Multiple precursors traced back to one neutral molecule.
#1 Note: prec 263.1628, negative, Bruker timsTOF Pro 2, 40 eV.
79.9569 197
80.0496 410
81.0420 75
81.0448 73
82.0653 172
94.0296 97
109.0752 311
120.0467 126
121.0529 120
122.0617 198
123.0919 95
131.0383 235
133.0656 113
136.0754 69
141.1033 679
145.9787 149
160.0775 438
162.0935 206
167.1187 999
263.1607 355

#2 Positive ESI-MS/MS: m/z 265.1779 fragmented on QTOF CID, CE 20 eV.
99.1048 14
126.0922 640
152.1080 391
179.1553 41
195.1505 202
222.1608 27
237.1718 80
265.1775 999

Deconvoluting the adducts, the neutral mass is 264.1701 from 263.1628 as [M-H]-; 264.1706 from 265.1779 as [M+H]+.
Neutral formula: C12H20N6O
Which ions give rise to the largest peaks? from the [M-H]- precursor, 167.1187 C9H15N2O-, 160.0775 C10H10NO-, 141.1033 C7H13N2O-, 109.0752 C6H9N2-, 80.0496 C5H6N-
Structure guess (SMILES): CN(C)CC1(C(=O)N2CCCC2c2nnn[nH]2)CC1
